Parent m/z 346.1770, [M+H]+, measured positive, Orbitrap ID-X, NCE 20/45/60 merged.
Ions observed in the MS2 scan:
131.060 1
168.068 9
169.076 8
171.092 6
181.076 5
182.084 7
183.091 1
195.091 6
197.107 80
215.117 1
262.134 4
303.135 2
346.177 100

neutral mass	345.1702
precursor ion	C19H20N7+
fragments	197.107 C13H13N2+; 195.091 C13H11N2+; 182.084 C12H10N2+; 181.076 C12H9N2+; 171.092 C11H11N2+; 169.076 C11H9N2+; 168.068 C11H8N2+
formula	C19H19N7
rdbe	14
smiles	Cc1cc(N2CCC(c3ccc4cccnc4n3)CC2)n2ncnc2n1
